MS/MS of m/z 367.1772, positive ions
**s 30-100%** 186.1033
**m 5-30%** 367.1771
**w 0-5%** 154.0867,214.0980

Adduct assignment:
[M+H]+
Neutral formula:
C20H22N4O3
Q: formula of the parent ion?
C20H23N4O3+
Formula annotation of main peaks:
186.1033 C11H12N3+
The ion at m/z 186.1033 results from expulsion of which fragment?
C9H11NO3
Any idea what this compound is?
N-(3,4-dimethoxyphenyl)-2-{[2-methyl-5-(1H-pyrazol-1-yl)phenyl]amino}acetamide
Assigned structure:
COc1ccc(NC(=O)CNc2cc(-n3cccn3)ccc2C)cc1OC
Instrument:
Bruker timsTOF Pro 2
Energy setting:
20 eV
Collision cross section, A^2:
182.3
